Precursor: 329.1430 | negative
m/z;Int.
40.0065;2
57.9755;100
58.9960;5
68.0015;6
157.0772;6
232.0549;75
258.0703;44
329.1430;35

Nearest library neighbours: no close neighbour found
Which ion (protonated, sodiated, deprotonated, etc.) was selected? [M-H]-
Anyone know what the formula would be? C17H22N4OS
Which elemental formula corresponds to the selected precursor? C17H21N4OS-
Which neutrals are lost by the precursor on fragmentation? C4H9N (pyrrolidine) to 258.0703
Write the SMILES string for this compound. Cc1ccccc1Cc1n[nH]c(SCCN2CCCC2)nc1=O
Instrument: Orbitrap ID-X, MSn scans merged into one pseudo-MS2
Energy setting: merged NCE 20/40/45/60
